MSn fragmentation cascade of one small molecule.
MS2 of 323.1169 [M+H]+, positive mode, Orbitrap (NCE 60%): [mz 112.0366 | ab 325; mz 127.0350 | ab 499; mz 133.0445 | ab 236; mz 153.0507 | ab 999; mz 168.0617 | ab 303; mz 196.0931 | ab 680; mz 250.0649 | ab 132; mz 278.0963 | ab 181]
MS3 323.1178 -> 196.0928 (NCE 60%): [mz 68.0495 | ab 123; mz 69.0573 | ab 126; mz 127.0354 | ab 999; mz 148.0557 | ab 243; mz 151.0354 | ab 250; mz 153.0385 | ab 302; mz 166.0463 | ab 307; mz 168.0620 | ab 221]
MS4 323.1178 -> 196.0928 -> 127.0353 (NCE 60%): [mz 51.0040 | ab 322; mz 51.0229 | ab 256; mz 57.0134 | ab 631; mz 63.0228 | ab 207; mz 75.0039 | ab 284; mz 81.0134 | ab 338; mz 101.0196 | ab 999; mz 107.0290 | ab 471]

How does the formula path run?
C14H16F5N2O+ -(C3H4F3NO)-> C11H12F2N+ -(C4H7N)-> C7H5F2+
{"formula": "C14H15F5N2O", "smiles": "NC1CCC(c2cccc(F)c2F)CN(CC(F)(F)F)C1=O", "name": "(3R,6S)-3-Amino-6-(2,3-difluorophenyl)-1-(2,2,2-trifluoroethyl)azepan-2-one"}
